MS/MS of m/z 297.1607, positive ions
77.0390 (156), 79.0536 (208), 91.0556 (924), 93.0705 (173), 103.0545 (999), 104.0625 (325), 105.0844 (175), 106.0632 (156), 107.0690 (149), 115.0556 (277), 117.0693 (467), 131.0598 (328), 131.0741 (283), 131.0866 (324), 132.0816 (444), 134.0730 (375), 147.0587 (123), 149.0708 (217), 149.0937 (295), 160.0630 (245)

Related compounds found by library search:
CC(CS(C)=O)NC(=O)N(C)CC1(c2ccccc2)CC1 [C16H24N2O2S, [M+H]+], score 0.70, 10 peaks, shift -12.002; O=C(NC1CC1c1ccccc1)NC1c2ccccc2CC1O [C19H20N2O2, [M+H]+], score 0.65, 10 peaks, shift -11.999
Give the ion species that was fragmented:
[M+H]+
Possible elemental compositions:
C15H21FN2O3 (-0.7 ppm), C18H20N2O2 (+3.2 ppm), C8H18F2N8O2 (+4.5 ppm), C15H21F5 (-9.9 ppm), C11H25FN4S2 (+10.0 ppm); 24 CHNOPSFCl formulas within 10 ppm
What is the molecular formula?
C18H20N2O2
What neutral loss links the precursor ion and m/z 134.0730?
C9H11N2O
Identify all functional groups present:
lactam; methoxy; aniline nitrogen; benzene ring
Suggested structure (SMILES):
COc1ccc(C)cc1C(C)Nc1ccc2c(c1)C(=O)NC2
MS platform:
Bruker timsTOF Pro 2
Energy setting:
60 eV
Collision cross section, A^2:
171.9
